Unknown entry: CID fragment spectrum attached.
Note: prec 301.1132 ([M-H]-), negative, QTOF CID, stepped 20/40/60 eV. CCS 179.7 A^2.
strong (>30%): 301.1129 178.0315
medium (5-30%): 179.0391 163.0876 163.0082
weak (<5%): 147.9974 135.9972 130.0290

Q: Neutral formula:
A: C15H18N4OS
Q: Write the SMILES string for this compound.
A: C=CCC(CC=C)C(=O)Nc1nc(-c2cnn(C)c2)cs1
Q: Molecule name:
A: N-[4-(1-methyl-1H-pyrazol-4-yl)-1,3-thiazol-2-yl]-2-(prop-2-en-1-yl)pent-4-enamide
